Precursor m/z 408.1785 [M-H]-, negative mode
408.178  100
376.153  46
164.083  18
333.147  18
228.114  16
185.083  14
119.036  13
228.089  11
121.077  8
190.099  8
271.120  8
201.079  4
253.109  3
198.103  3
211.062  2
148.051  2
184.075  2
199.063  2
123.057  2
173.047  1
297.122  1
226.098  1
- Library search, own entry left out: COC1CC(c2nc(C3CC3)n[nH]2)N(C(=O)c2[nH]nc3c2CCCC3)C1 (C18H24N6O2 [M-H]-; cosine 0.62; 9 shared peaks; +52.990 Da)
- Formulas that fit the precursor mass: C20H23N7O3 (-1.1 ppm), C20H26ClF2N5 (+3.2 ppm), C16H28F5NO5 (-7.3 ppm); 104 CHNOPSFCl formulas within 10 ppm
- Which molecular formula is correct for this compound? C20H23N7O3
- What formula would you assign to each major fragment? 376.153 C19H18N7O2-; 228.114 C13H14N3O-; 185.083 C10H9N4-; 164.083 C8H10N3O-; 119.036 C5H3N4-
- Structure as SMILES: COC1(c2nc(-c3cnccn3)no2)CCN(C(=O)c2[nH]nc3c2CCCC3)CC1
- Instrument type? Bruker timsTOF Pro 2
- Energy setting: stepped 20/40/60 eV
- CCS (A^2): 210.6
